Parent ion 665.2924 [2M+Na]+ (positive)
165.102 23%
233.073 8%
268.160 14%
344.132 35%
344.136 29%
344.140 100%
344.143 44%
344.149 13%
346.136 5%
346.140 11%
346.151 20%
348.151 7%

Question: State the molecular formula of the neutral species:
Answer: C16H23N3O2S
Question: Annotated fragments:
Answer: 165.102 C9H13N2O+
Question: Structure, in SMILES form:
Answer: CN(Cc1ccco1)C(=O)NCCc1nc(C(C)(C)C)cs1
Question: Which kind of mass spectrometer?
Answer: Bruker timsTOF Pro 2
Question: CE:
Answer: 60 eV
Question: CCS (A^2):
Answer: 252.8
